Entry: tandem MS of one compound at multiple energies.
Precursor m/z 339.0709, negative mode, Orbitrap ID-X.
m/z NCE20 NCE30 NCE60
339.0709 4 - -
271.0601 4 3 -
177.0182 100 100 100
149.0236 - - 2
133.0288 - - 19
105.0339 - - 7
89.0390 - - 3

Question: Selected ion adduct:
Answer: [M-H]-
Question: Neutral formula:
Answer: C15H16O9
Question: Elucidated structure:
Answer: O=c1ccc2cc(O)c(OC3OC(CO)C(O)C(O)C3O)cc2o1
Question: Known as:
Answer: Cichoriin
